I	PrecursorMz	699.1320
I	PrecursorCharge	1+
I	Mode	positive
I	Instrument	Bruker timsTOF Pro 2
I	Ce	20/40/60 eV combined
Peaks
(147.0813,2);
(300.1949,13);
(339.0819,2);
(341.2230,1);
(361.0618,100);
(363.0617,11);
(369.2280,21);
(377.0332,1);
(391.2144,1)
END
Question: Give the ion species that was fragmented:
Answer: [2M+Na]+
Question: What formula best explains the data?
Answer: C18H14N2O3S
Question: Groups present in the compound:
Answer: amide, benzene ring, thiazole
Question: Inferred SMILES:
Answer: O=C(Nc1ccc2c(c1)OCCO2)c1cnc(-c2ccccc2)s1
Question: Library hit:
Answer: N-(2,3-dihydro-1,4-benzodioxin-6-yl)-2-phenyl-1,3-thiazole-5-carboxamide
